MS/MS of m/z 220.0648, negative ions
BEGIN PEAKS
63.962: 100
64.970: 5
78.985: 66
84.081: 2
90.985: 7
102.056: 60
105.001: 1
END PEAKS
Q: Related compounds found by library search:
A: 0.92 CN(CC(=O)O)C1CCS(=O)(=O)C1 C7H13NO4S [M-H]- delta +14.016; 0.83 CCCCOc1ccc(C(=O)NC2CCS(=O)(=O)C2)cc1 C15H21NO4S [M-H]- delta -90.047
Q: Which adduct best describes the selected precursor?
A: [M-H]-
Q: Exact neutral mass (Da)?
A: 221.0722
Q: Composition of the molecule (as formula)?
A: C8H15NO4S
Q: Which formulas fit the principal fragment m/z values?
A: 102.056 C4H8NO2-, 78.985 CH3O2S-, 63.962 O2S-
Q: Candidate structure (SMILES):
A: CC(C)(C(=O)O)N1CCS(=O)(=O)CC1
Q: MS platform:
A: Orbitrap ID-X
Q: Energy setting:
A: NCE 60%
